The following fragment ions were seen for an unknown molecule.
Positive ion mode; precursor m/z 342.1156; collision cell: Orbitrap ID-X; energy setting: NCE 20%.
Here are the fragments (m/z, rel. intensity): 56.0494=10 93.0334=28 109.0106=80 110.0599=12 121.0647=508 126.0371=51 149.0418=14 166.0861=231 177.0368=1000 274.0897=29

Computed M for [M+H]+: 342.1156 - 1.0073 = 341.1083
The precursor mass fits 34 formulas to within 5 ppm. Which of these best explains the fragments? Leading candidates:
C9H17F2N7O3S +0.5 ppm, 100%
C19H19NO3S -0.7 ppm, 100%
C13H20N5O2PS +2.3 ppm, 100%
C12H16FN7O2S +3.8 ppm, 100%
C16H20FNO4S -4.1 ppm, 100%
Equal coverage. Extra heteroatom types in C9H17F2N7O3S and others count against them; C19H19NO3S stands (-0.7 ppm, RDBE 11).
Fragment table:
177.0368 C10H9OS+, loss of C9H11NO2
166.0861 C9H12NO2+, loss of C10H8OS
126.0371 C6H8NS+, loss of C13H12O3
121.0647 C8H9O+, loss of C11H11NO2S
109.0106 C6H5S+, loss of C13H15NO3
For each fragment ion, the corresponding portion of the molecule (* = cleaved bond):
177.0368 *CC(c1ccsc1)c1ccco1
166.0861 *NC(=O)C(C)Oc1ccccc1
126.0371 *NCC(*)c1ccsc1
121.0647 *C(C)Oc1ccccc1
The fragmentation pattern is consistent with CC(Oc1ccccc1)C(=O)NCC(c1ccsc1)c1ccco1, formula C19H19NO3S.
